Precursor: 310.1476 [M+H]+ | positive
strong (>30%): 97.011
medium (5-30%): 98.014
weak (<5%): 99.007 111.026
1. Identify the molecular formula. C16H23NO3S
2. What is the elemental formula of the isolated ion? C16H24NO3S+
3. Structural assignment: CC(C)CC(NC(=O)C1CCC(C(=O)O)C1)c1cccs1
4. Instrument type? Bruker timsTOF Pro 2
5. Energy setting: 60 eV
6. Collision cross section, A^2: 176.3
